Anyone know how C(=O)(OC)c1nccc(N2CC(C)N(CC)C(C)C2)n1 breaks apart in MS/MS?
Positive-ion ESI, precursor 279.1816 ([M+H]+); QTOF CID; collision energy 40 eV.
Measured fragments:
86.097; 7.8 C5H12N+ | 107.061; 5.5 | 134.072; 31.2 C7H8N3+ | 151.124; 7.5 | 152.119; 5.9 C8H14N3+ | 163.098; 10.1 C8H11N4+ | 163.124; 14.8 | 164.121; 5.6 | 165.139; 11.3 | 174.103; 25.9 C10H12N3+ | 177.114; 6.1 C9H13N4+ | 177.139; 40.1 | 191.130; 5.8 C10H15N4+ | 194.093; 6.9 C9H12N3O2+ | 219.161; 100.0 C12H19N4+ | 234.124; 11.3 C12H16N3O2+
Collision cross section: 163.3
